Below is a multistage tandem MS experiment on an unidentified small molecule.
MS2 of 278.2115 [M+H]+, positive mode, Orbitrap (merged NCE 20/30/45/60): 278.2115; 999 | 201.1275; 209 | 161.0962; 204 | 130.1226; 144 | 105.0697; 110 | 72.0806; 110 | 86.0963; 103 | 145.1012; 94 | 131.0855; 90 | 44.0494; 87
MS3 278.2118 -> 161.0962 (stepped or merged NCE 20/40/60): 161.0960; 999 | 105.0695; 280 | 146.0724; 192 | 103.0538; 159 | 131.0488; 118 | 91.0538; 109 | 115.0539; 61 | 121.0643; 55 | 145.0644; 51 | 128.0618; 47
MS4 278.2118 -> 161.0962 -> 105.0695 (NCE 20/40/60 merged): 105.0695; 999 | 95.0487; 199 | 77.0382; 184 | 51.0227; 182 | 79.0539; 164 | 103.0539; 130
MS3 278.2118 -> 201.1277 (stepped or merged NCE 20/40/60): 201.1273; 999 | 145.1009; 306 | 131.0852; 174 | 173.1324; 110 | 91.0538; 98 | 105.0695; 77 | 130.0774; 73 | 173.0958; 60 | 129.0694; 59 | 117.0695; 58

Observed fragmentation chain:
C17H28NO2+ -(C6H15NO)-> C11H13O+ -(C3H4O)-> C8H9+
C17H28NO2+ -(C3H11NO)-> C14H17O+
Based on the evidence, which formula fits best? C17H27NO2
Superclass/class: Benzenoids > Indanes
2D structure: Cc1ccc(OCC(O)C(C)NC(C)C)c2c1CCC2
Best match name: Zenidolol
